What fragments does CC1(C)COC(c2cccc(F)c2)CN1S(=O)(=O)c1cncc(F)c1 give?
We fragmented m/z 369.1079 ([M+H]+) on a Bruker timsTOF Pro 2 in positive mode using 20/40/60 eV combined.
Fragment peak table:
369.109 100 C17H19F2N2O3S+
297.051 12 C13H11F2N2O2S+
208.114 61 C12H15FNO+
205.070 18
162.002 12 C5H5FNO2S+
137.063 25
136.056 26 C8H7FN+
112.044 9
109.045 18 C7H6F+
98.040 12 C5H5FN+
97.033 40
96.025 24 C5H3FN+
CCS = 172.7
